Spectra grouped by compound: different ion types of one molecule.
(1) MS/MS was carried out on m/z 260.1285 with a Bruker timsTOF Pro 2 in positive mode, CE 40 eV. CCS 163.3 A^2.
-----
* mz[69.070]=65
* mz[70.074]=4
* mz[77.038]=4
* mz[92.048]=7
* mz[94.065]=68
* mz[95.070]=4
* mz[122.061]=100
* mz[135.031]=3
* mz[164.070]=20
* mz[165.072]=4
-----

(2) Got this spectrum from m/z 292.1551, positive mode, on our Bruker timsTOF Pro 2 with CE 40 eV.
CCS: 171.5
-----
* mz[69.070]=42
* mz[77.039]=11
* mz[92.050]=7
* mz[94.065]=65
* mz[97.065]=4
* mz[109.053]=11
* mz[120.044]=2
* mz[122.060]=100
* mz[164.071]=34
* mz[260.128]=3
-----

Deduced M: 291.1474 from 260.1285 as [M+H-CH3OH]+; 291.1478 from 292.1551 as [M+H]+.
1. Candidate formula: C16H21NO4
2. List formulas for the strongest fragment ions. from the [M+H-CH3OH]+ precursor, 164.070 C9H10NO2+, 122.061 C7H8NO+, 94.065 C6H8N+, 92.048 C6H6N+, 69.070 C5H9+
3. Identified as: methyl 3-(4-cyclopentaneamidophenoxy)propanoate
4. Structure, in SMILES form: O=C(CCOc1ccc(NC(=O)C2CCCC2)cc1)OC
